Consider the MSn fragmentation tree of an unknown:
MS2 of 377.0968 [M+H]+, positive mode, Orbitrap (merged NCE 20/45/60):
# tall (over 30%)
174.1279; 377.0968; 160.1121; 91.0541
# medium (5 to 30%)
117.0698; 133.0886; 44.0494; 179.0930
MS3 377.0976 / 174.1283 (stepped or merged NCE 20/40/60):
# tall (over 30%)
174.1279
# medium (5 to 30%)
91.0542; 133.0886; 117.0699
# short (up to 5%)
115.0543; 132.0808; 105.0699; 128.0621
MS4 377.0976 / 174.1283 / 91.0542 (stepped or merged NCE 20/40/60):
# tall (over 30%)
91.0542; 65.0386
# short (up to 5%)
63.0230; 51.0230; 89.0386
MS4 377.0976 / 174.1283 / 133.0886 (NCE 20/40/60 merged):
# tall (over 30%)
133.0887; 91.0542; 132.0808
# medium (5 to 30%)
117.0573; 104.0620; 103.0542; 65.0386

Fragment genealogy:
C17H22BrN4O+, minus C5H6BrN3O gives C12H16N+, minus C5H9N gives C7H7+
C17H22BrN4O+, minus C5H6BrN3O gives C12H16N+, minus C3H5 gives C9H11N+
1. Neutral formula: C17H21BrN4O
2. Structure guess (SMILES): CN1CC(Nc2cnn(C)c(=O)c2Br)CC(c2ccccc2)C1
